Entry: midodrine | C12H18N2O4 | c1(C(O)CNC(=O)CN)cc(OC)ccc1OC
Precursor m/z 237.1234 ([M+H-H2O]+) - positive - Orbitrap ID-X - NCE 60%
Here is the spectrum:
55.0176 / 11 [C3H3O+]
91.0538 / 24 [C7H7+]
103.0538 / 10 [C8H7+]
105.0569 / 31
105.0695 / 9 [C8H9+]
117.0569 / 45 [C8H7N+]
121.0644 / 18 [C8H9O+]
122.0596 / 25
133.0279 / 14 [C8H5O2+]
133.0517 / 100 [C8H7NO+]
134.0596 / 32 [C8H8NO+]
136.0515 / 23 [C8H8O2+]
138.0671 / 18 [C8H10O2+]
148.0515 / 23 [C9H8O2+]
148.0752 / 39 [C9H10NO+]
149.0831 / 12 [C9H11NO+]
150.0545 / 24 [C8H8NO2+]
151.0749 / 12 [C9H11O2+]
160.0752 / 17 [C10H10NO+]
165.0780 / 30 [C9H11NO2+]
